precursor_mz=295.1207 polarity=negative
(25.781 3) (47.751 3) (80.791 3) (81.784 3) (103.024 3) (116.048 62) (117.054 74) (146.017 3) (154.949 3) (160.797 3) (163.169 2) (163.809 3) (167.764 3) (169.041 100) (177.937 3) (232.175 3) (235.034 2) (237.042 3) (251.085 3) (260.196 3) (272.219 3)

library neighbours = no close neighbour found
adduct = [M-H]-
formula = C16H16N4O2
fragments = 169.041 C10H5N2O-
groups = amide; alcohol; nitrile; benzene ring; pyrazole
smiles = Cc1cc(C#N)ccc1C(=O)NC1CC(O)C1n1cccn1
instrument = Bruker timsTOF Pro 2
collision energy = 60 eV
ccs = 190.5
